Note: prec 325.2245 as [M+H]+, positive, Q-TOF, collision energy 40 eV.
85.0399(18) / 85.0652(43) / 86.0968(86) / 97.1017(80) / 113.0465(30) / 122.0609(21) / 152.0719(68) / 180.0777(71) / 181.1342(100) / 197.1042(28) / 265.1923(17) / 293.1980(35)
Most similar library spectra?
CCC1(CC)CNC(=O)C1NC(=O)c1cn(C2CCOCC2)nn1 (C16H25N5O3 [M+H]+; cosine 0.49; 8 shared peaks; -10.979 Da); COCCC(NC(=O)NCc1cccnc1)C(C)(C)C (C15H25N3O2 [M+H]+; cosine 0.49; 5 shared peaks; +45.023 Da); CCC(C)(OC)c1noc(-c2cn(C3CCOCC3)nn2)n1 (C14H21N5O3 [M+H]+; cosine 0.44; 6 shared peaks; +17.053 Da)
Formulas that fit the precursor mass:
C16H28N4O3 (+3.3 ppm), C11H26F2N8O (-7.8 ppm), C21H28N2O (-9.1 ppm); 17 CHNOPSFCl formulas within 10 ppm
Neutral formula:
C16H28N4O3
Which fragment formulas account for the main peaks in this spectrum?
180.0777 C8H10N3O2+; 97.1017 C7H13+; 86.0968 C5H12N+
Functional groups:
amide; methoxy
Putative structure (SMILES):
COCCC(NC(=O)c1cn(C2CCOCC2)nn1)C(C)(C)C
